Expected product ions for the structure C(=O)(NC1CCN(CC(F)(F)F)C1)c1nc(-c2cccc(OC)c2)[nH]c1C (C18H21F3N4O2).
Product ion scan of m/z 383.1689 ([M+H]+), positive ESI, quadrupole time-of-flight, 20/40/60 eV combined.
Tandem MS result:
134.061 [3]  146.060 [3]  152.069 [5](C6H9F3N+)  160.076 [16]  172.065 [4]  174.056 [5]  187.087 [2]  200.059 [8]  215.083 [100](C12H11N2O2+)  233.093 [3]  383.171 [74](C18H22F3N4O2+)
